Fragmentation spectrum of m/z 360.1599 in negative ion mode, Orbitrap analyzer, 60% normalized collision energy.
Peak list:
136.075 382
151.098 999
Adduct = [M+Cl]-
Candidate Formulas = C18H23N5O (+0.7 ppm), C10H27N7O3S (+2.7 ppm), C16H28N3O2P (-4.4 ppm); 11 CHNOPSFCl formulas within 5 ppm
Formula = C18H23N5O
Fragments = 151.098 C7H11N4-; 136.075 C6H8N4-
Name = rac-1-[3-(dimethylamino)-6-methylpyridazin-4-yl]-3-[(1R,2S)-1-methyl-2,3-dihydro-1H-inden-2-yl]urea
Smiles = Cc1cc(NC(=O)NC2Cc3ccccc3C2C)c(N(C)C)nn1
